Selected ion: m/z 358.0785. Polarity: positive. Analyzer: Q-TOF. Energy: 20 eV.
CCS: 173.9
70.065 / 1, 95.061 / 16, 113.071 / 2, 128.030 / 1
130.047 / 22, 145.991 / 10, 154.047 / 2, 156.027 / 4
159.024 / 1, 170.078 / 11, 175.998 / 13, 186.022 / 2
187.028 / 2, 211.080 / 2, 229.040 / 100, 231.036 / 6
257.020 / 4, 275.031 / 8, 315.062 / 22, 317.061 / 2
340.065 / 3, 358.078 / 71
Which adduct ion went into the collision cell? [M+H]+. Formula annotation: C13H13F2N5O3S. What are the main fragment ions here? 340.065 C13H12F2N5O2S+, 156.027 C7H4F2NO+, 130.047 C6H6F2N+. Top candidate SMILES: C(=O)(CS(=O)(=O)Cc1nnnn1C1CC1)Nc1ccc(F)cc1F.
